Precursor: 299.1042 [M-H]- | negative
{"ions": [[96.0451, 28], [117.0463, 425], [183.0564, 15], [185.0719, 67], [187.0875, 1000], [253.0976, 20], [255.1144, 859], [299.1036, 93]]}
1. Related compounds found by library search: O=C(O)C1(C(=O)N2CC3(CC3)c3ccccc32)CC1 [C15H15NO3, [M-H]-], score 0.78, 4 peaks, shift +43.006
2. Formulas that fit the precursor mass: C16H16N2O4 (+1.6 ppm), C10H22Cl2N4O2 (-1.7 ppm), C9H21N2O7P (+9.5 ppm); 43 CHNOPSFCl formulas within 10 ppm
3. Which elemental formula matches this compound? C16H16N2O4
4. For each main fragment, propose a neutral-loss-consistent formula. 255.1144 C15H15N2O2-, 187.0875 C11H11N2O-, 185.0719 C11H9N2O-
5. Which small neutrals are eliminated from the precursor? CO2 (carbon dioxide) to 255.1144
6. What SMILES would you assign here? Cc1nc(-c2cccc(NC(=O)C3(C(=O)O)CC3)c2)oc1C
7. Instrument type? Bruker timsTOF Pro 2
8. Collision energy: stepped 20/40/60 eV
9. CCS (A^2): 181.1
